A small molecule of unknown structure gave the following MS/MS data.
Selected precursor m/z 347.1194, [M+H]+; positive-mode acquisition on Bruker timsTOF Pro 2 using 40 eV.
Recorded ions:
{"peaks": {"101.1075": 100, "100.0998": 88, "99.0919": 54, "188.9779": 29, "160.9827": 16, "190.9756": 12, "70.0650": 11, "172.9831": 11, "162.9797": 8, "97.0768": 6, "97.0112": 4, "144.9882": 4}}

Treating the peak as [M+H]+ leaves a neutral of 347.1194 - 1.0073 = 346.1121 Da.
10 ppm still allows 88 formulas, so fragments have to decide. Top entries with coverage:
C12H17F2N6O2P +0.7 ppm, 96%
C15H23ClN2O3S +1.0 ppm, 94%
C14H23N2O4PS +1.5 ppm, 96%
C13H19FN4O4S +2.9 ppm, 96%
The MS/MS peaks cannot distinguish C15H23ClN2O3S from C12H17F2N6O2P. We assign C15H23ClN2O3S (+1.0 ppm error, RDBE 5).
Annotated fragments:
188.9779 C7H6ClO2S+, loss of C8H18N2O
172.9831 C7H6ClOS+, loss of C8H18N2O2
160.9827 C6H6ClOS+, loss of C9H18N2O2
101.1075 C5H13N2+, loss of C10H11ClO3S
100.0998 C5H12N2+, loss of C10H12ClO3S
99.0919 C5H11N2+, loss of C10H13ClO3S
70.0650 C4H8N+, loss of C11H16ClNO3S
Our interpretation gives 1-(5-chloro-4-methyl-2-propoxybenzenesulfonyl)-4-methylpiperazine (C15H23ClN2O3S): CCCOc1cc(C)c(Cl)cc1S(=O)(=O)N1CCN(C)CC1
